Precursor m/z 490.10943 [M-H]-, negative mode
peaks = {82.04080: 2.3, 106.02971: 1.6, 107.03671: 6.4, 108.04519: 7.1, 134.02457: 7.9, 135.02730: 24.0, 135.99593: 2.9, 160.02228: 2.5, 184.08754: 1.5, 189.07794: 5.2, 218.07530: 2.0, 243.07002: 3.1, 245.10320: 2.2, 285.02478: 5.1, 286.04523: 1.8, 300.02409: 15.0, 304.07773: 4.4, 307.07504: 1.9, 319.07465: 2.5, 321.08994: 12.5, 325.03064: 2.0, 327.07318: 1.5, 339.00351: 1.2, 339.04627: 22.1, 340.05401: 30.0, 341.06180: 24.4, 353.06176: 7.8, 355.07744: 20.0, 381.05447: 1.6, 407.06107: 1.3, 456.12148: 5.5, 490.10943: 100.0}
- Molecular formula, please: C25H22ClN5O2S
- RDBE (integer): 17
- Class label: Organoheterocyclic compounds > Thienodiazepines
- Structure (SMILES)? Cc1sc2c(c1C)C(c1ccc(Cl)cc1)=NC(CC(=O)Nc1ccc(O)cc1)c1nnc(C)n1-2
- Name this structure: birabresib
- MS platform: Orbitrap ID-X, MSn scans merged into one pseudo-MS2
- CE: NCE 20/30/40/60 merged
